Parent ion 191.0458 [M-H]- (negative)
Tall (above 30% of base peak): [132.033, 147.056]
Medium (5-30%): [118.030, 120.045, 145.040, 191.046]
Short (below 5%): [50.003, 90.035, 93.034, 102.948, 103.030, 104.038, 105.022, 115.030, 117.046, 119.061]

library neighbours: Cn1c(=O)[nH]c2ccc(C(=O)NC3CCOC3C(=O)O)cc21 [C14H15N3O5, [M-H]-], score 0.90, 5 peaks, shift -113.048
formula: C9H8N2O3
fragments: 147.056 C8H7N2O-, 145.040 C8H5N2O-, 132.033 C7H4N2O-, 118.030 C7H4NO-
smiles: Cn1ncc2cc(C(=O)O)cc(O)c21
instrument: Orbitrap ID-X, MSn scans merged into one pseudo-MS2
collision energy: NCE 20/30/40/60 merged
